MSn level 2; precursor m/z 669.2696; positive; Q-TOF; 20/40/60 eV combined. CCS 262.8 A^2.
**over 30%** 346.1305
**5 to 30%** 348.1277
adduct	[2M+Na]+
formula	C16H22ClN3O2
